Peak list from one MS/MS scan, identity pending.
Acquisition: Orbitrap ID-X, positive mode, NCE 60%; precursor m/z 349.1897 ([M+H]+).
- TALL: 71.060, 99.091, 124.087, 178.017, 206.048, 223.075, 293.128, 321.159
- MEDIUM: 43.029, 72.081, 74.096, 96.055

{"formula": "C17H25ClN6", "smiles": "CCN(CC)c1nc(Nc2ccc(Cl)cc2)nc(N(CC)CC)n1"}
